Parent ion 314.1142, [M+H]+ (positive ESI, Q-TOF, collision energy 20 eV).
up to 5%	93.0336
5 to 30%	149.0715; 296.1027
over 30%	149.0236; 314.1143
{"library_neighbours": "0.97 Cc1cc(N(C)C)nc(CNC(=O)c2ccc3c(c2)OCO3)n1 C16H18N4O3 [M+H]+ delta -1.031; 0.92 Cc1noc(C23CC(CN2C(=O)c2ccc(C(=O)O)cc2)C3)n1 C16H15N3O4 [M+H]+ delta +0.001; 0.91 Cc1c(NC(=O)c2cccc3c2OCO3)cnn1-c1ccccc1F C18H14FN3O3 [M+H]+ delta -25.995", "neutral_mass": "313.1063", "formula": "C16H15N3O4", "fragments": "296.1027 C16H14N3O3+; 149.0715 C8H9N2O+; 149.0236 C8H5O3+", "groups": "carboxylic acid, amide, benzene ring, pyrrolidine", "name": "3-[1-(3-methyl-1,2,4-oxadiazol-5-yl)-2-azabicyclo[2.1.1]hexane-2-carbonyl]benzoic acid", "smiles": "Cc1noc(C23CC(CN2C(=O)c2cccc(C(=O)O)c2)C3)n1"}
